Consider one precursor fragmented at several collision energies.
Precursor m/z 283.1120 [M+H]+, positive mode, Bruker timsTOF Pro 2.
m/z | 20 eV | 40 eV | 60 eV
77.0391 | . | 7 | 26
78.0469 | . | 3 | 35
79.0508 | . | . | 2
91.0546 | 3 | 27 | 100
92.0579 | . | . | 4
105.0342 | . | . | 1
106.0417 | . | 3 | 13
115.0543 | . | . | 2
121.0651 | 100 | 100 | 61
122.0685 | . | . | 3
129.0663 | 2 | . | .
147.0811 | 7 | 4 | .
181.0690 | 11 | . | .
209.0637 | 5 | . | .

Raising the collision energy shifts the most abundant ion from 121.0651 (C8H9O+) to 91.0546 (C7H7+).
Assign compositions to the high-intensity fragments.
181.0690 C10H13OS+; 121.0651 C8H9O+; 106.0417 C7H6O+; 91.0546 C7H7+; 78.0469 C6H6+; 77.0391 C6H5+
Neutral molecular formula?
C13H18N2O3S
Canonical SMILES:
CNC(=O)NC(=O)C(C)SCc1cccc(OC)c1
